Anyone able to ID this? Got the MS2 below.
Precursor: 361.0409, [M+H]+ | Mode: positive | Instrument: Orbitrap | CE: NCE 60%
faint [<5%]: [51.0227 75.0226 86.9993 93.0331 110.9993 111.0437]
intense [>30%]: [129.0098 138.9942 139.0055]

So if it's [M+H]+, the molecule itself is 361.0409 - 1.0073 = 360.0336 Da.
formula_candidates=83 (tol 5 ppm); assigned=C17H13ClN2O3S; error=+0.2 ppm; rdbe=12
Diagnostic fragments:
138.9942 C7H4ClO+, loss of C10H10N2O2S
110.9993 C6H4Cl+, loss of C11H10N2O3S
For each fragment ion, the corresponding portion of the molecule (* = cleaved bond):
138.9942 *C(=O)c1cccc(Cl)c1
110.9993 *c1cccc(Cl)c1
Match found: C17H13ClN2O3S / c1ccc(Cl)cc1C(=O)n1c(SC)nc2cc3c(cc21)OCCO3
